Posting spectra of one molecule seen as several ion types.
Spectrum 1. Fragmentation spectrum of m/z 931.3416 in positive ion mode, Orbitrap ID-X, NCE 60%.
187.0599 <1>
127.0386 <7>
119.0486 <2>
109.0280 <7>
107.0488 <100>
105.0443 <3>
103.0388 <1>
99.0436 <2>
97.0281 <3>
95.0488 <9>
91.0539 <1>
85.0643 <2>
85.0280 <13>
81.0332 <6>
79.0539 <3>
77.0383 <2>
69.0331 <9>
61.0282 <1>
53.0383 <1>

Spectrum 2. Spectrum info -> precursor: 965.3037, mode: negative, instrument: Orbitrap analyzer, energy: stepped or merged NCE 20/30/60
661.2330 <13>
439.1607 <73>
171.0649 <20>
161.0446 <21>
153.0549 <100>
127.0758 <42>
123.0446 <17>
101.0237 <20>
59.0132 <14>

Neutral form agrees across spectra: 930.3343 from 931.3416 as [M+H]+, 930.3343 from 965.3037 as [M+Cl]-.
1. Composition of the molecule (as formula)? C42H58O23
2. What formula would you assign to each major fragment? from the [M+Cl]- precursor, 171.0649 C8H11O4-; 161.0446 C6H9O5-; 101.0237 C4H5O3-; 59.0132 C2H3O2-
3. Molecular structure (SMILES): CC(=O)OCC1OC(OC(CC(=O)OCc2ccc(OC3OC(CO)C(O)C(O)C3O)cc2)(CC(C)C)C(=O)OCc2ccc(OC3OC(CO)C(O)C(O)C3O)cc2)C(O)C(O)C1O
4. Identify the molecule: Gymnoside III
5. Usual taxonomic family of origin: Orchidaceae
